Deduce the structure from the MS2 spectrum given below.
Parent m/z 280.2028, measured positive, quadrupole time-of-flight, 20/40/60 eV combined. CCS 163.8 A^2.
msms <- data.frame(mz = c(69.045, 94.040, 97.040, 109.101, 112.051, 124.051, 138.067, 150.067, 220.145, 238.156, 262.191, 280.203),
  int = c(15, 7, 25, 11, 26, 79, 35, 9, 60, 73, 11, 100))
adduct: [M+H]+
formula: C15H25N3O2
smiles: CC(C)Oc1nccnc1N1CCC(O)CC(C)(C)C1
